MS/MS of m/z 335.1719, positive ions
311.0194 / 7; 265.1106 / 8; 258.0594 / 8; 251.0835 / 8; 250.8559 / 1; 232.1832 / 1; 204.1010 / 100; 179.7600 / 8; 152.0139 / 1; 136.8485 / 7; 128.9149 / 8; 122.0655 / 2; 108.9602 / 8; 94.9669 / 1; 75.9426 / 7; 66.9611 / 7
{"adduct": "[M+H]+", "neutral_mass": "334.1641", "candidate_formulas": "C16H22N4O4 (+1.6 ppm), C11H23ClN8O2 (+4.1 ppm), C10H23N8O3P (+4.6 ppm), C11H22F4N4O3 (+5.4 ppm), C14H19FN8O (-5.9 ppm); 33 CHNOPSFCl formulas within 10 ppm", "formula": "C16H22N4O4", "groups": "amide; lactam; primary amine; benzene ring", "smiles": "CCC1Oc2cc(C(C)NC(=O)CNC(=O)CN)ccc2NC1=O", "instrument": "Bruker timsTOF Pro 2", "collision_energy": "40 eV", "ccs": "198.4"}
